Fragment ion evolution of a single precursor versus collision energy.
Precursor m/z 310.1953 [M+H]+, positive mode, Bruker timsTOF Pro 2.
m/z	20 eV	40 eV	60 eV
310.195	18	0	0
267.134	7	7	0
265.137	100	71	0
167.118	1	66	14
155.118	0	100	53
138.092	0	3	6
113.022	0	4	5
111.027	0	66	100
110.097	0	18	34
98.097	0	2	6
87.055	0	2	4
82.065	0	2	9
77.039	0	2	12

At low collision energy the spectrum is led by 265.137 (C14H21N2OS+); at high energy, 111.027 (C6H7S+) takes over.
1. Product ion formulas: 265.137 C14H21N2OS+, 167.118 C9H15N2O+, 155.118 C8H15N2O+, 111.027 C6H7S+, 110.097 C7H12N+, 77.039 C6H5+
2. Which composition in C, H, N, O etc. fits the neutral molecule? C16H27N3OS
3. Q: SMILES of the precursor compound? Cc1ccsc1CNC(=O)CN1CCC(CN(C)C)CC1
